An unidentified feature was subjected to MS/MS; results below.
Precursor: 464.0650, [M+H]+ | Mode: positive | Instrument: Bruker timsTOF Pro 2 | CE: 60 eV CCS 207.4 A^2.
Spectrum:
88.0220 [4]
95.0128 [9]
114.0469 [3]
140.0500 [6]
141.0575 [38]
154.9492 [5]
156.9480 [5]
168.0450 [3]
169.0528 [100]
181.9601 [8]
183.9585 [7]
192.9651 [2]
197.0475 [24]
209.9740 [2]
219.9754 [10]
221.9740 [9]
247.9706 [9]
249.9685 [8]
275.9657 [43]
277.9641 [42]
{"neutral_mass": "463.0565", "precursor_ion": "C20H23BrN3O3S+", "formula": "C20H22BrN3O3S", "smiles": "CC(C)(C)NC(=O)C1CSCN1C(=O)c1ccc(Oc2cccc(Br)c2)nc1"}
